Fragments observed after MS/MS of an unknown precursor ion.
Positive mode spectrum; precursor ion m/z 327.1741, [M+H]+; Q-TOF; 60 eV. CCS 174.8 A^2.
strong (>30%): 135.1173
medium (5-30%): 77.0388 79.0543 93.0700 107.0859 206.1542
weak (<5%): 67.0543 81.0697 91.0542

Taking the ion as [M+H]+, the neutral mass is 327.1741 - 1.0073 = 326.1668 Da.
Accurate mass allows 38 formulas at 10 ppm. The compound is C16H26N2O3S (+1.3 ppm, 5 rings plus double bonds).
Top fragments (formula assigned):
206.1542 C13H20NO+, loss of C3H7NO2S
135.1173 C10H15+, loss of C6H12N2O3S
107.0859 C8H11+, loss of C8H16N2O3S
93.0700 C7H9+, loss of C9H18N2O3S
79.0543 C6H7+, loss of C10H20N2O3S
Final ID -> O=C(NCCN1CCCS1(=O)=O)C12CC3CC(CC(C3)C1)C2 | C16H26N2O3S
